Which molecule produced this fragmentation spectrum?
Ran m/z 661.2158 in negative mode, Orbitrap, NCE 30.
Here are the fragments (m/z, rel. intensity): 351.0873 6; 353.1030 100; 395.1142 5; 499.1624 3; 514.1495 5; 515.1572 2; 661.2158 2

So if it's [M-H]-, the molecule itself is 661.2158 + 1.0073 = 662.2231 Da.
542 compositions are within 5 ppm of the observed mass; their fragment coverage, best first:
C37H35ClN6O2S 0.0 ppm, 100%
C21H38Cl2F6N10OS -0.2 ppm, 100%
C36H35N6O3PS +0.3 ppm, 100%
C32H38O15 +3.0 ppm, 100%
Fragment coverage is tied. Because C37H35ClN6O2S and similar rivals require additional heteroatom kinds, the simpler C32H38O15 is chosen (+3.0 ppm; RDBE 14).
Main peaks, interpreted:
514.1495 C26H26O11-, loss of C6H11O4
395.1142 C22H19O7-, loss of C10H18O8
353.1030 C20H17O6-, loss of C12H20O9
351.0873 C20H15O6-, loss of C12H22O9
Substructures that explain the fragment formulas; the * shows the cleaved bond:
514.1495 *Oc1c(-c2ccc(O)cc2)oc2c(CC=C(C)C)c(OC3OC(CO)C(O)C(O)C3O)cc(O)c2c1=O
353.1030 *Oc1cc(O)c2c(=O)c(O*)c(-c3ccc(O)cc3)oc2c1CC=C(C)C
351.0873 *Oc1cc(O)c2c(=O)c(O*)c(-c3ccc(O)cc3)oc2c1CC=C(C)C
Biosynthetic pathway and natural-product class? Shikimates and Phenylpropanoids > Flavonoids
Which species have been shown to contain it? Epimedium diphyllum, Vancouveria hexandra and 7 more
Answer: Epimedoside A; C32H38O15; CC(C)=CCc1c(OC2OC(CO)C(O)C(O)C2O)cc(O)c2c(=O)c(OC3OC(C)C(O)C(O)C3O)c(-c3ccc(O)cc3)oc12
